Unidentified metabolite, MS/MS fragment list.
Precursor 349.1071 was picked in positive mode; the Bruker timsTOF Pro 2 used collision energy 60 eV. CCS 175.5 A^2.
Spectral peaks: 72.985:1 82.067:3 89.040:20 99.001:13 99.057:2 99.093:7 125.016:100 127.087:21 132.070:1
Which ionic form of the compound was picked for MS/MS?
[M+H]+
Candidate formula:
C16H17ClN4O3
Assigned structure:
CCN1CCN(Cc2nc(Cc3ccccc3Cl)no2)C(=O)C1=O
Record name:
1-({3-[(2-chlorophenyl)methyl]-1,2,4-oxadiazol-5-yl}methyl)-4-ethylpiperazine-2,3-dione
